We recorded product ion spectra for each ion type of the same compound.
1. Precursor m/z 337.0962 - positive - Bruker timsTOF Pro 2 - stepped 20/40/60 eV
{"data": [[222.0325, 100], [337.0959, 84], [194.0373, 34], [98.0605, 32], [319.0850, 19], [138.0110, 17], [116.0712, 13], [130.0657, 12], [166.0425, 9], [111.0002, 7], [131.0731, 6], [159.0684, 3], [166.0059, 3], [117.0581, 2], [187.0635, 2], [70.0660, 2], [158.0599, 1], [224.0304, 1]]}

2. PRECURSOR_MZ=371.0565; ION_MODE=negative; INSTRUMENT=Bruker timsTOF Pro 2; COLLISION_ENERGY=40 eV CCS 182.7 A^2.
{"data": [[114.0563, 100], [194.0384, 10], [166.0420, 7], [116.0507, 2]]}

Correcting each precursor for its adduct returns 336.0889 from 337.0962 as [M+H]+, 336.0871 from 371.0565 as [M+Cl]-.
- Which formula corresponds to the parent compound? C16H17ClN2O4
- MS2 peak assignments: from the [M+Cl]- precursor, 194.0384 C10H9ClNO-; 166.0420 C9H9ClN-; 114.0563 C5H8NO2-
- Structure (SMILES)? O=C(O)C1CCN(C(=O)C2CCN(c3ccc(Cl)cc3)C2=O)C1
